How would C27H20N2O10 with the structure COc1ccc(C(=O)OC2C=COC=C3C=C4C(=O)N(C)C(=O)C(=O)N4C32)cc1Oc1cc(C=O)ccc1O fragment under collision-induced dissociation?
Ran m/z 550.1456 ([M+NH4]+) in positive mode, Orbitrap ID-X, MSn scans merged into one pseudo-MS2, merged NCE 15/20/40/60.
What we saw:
245.056	999
132.045	481
51.023	182
105.034	177
77.039	127
178.050	122
160.040	89
104.050	70
131.037	52
95.049	41
120.045	21
217.061	21
